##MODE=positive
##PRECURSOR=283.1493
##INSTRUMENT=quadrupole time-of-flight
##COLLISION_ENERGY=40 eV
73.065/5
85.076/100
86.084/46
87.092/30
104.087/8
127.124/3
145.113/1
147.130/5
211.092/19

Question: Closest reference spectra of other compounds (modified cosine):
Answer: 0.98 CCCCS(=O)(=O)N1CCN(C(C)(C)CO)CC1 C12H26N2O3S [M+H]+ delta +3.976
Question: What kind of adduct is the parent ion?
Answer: [M+H]+
Question: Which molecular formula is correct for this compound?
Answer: C11H23FN2O3S
Question: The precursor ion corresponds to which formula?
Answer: C11H24FN2O3S+
Question: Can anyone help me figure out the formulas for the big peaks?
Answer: 211.092 C7H16FN2O2S+; 87.092 C4H11N2+; 86.084 C4H10N2+; 85.076 C4H9N2+; 73.065 C4H9O+
Question: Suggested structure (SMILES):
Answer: CC(C)(CO)N1CCN(S(=O)(=O)CCCF)CC1
